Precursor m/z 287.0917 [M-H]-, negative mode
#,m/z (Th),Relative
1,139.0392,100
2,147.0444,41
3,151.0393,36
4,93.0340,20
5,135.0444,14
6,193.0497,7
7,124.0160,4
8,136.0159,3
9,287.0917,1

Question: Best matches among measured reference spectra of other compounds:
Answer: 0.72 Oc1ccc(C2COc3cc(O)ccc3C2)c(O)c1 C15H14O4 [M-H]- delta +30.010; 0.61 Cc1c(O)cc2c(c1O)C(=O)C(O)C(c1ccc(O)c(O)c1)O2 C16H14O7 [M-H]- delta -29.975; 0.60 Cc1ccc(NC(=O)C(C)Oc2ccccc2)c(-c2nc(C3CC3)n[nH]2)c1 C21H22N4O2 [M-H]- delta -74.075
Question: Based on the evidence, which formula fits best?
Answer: C16H16O5
Question: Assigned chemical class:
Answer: Phenylpropanoids and polyketides / Linear 1,3-diarylpropanoids
Question: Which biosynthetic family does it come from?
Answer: Shikimates and Phenylpropanoids / Flavonoids
Question: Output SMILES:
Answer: COc1cc(O)cc(O)c1CCC(=O)c1ccc(O)cc1
Question: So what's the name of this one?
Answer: Loureirin D
Question: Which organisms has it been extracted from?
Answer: Dracaena cochinchinensis
Question: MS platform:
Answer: Orbitrap ID-X
Question: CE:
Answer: 30% (normalized)
